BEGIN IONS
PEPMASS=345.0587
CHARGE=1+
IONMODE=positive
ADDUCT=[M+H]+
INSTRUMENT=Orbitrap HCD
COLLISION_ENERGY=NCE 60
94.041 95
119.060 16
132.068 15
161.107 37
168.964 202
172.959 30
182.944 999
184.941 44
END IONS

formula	C17H17BrN2O
fragments	182.944 C7H4BrO+; 161.107 C10H13N2+
smiles	O=C(Nc1ccccc1N1CCCC1)c1ccccc1Br
